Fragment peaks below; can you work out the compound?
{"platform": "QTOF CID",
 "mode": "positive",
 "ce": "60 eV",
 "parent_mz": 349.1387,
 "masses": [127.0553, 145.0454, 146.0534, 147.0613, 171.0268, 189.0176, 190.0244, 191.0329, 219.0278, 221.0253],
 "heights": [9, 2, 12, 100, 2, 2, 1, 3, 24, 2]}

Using [M+H]+, the arithmetic 349.1387 - 1.0073 gives 348.1314 Da for M.
Of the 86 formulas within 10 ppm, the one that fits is C18H21FN2O2S (+1.9 ppm, RDBE 9).
Interpreting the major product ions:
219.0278 C12H8FOS+, loss of C6H14N2O
191.0329 C11H8FS+, loss of C7H14N2O2
With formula C18H21FN2O2S, the structure that explains the spectrum is Cc1cc(C(=O)N2CCN(CCO)CC2)sc1-c1ccc(F)cc1.
